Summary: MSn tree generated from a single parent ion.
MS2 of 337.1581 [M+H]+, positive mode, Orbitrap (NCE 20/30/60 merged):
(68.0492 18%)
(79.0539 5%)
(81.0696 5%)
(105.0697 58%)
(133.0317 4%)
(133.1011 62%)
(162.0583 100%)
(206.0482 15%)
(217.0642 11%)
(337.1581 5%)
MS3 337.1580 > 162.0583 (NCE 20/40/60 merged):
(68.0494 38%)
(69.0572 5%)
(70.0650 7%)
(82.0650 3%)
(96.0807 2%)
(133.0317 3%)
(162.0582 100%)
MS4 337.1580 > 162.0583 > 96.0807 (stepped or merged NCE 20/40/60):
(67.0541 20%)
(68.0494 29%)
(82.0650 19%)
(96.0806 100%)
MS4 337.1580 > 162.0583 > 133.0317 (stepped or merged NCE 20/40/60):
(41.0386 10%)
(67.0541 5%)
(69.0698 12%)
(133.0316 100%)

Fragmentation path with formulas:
C17H25N2O3S+ -(C11H13NO)-> C6H12NO2S+ -(H2O2S)-> C6H10N+
C17H25N2O3S+ -(C11H13NO)-> C6H12NO2S+ -(CH3N)-> C5H9O2S+
FORMULA	C17H24N2O3S
SMILES	CC(C)c1ccccc1CNC(=O)N1CC2CCS(=O)(=O)C2C1
